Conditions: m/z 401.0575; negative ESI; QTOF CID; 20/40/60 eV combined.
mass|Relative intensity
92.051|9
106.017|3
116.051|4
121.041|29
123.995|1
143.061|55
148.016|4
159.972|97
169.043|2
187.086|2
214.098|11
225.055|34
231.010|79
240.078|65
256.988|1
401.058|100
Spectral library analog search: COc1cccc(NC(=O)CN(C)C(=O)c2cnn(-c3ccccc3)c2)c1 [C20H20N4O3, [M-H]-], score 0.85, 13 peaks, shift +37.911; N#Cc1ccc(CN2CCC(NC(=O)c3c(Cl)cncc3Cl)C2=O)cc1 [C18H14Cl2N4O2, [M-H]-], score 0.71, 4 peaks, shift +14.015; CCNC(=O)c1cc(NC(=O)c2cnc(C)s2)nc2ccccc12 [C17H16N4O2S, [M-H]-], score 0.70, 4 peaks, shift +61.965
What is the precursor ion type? [M-H]-
So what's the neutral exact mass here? 402.0650
Best-fit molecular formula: C19H16Cl2N4O2
Assigned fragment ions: 240.078 C13H10N3O2-, 231.010 C9H9Cl2N2O-, 159.972 C6H4Cl2N-, 143.061 C9H7N2-, 121.041 C6H5N2O-
Canonical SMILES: CN(CC(=O)Nc1ccc(Cl)c(Cl)c1)C(=O)c1cnn(-c2ccccc2)c1
